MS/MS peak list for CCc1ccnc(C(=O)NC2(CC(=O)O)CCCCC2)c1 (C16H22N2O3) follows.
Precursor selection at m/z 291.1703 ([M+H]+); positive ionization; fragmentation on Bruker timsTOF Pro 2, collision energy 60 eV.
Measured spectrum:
67.055 34 C5H7+
77.039 286 C6H5+
79.055 368 C6H7+
81.070 176 C6H9+
95.086 58 C7H11+
106.066 999 C7H8N+
CCS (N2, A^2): 170.7
